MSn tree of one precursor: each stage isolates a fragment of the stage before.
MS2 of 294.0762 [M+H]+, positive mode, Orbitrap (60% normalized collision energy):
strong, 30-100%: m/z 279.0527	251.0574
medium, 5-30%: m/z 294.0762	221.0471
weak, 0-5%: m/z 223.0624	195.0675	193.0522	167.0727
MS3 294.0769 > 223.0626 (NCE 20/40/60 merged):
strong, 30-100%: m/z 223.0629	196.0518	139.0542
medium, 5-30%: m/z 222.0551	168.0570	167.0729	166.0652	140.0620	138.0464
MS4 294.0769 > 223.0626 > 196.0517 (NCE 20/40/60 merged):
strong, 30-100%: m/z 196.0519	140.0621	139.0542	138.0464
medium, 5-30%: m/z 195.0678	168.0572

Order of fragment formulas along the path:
C17H12NO4+ -(C3H3O2)-> C14H9NO2+ -(CHN)-> C13H8O2+
formula	C17H11NO4
smiles	COc1cccc2c1cc1c3c(cc4c(c32)OCO4)C(=O)N1
name	Aristololactam
main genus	Aristolochia
